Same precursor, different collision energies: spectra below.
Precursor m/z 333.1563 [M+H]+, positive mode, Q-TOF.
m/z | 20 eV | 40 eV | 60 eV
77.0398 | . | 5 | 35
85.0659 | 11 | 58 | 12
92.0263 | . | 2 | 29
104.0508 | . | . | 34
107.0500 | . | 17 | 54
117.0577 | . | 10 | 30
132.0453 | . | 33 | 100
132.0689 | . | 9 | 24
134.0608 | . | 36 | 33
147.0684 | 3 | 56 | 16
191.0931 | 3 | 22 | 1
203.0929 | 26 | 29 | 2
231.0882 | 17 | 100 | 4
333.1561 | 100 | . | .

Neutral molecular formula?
C16H20N4O4
Output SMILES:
COc1cccc(-n2cc(NC(=O)COCC3CCCO3)nn2)c1
